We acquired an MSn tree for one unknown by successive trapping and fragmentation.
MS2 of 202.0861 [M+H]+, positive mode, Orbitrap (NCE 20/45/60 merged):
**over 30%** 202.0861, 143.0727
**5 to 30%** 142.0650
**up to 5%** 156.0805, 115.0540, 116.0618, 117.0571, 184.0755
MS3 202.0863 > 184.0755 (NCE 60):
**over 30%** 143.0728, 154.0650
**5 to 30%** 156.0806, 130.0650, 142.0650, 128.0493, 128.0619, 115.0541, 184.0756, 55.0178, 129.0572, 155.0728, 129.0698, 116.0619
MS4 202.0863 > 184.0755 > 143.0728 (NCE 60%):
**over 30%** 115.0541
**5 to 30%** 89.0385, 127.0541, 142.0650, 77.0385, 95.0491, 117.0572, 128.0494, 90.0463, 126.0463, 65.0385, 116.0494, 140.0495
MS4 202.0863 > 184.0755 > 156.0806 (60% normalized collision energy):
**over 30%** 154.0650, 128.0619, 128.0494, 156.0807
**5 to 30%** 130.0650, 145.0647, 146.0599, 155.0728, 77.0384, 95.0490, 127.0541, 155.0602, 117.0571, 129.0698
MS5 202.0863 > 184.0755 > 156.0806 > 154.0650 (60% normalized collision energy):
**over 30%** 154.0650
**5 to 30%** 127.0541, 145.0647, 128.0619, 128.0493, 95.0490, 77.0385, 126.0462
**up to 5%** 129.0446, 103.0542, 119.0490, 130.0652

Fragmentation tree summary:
C12H12NO2+ -(H2O)-> C12H10NO+ -(C2HO)-> C10H9N+
C12H12NO2+ -(H2O)-> C12H10NO+ -(CO)-> C11H10N+ -(H2)-> C11H8N+
{"formula": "C12H11NO2", "name": "3-(QUINOLIN-3-YL)PROPANOIC ACID", "smiles": "O=C(O)CCc1cnc2ccccc2c1"}
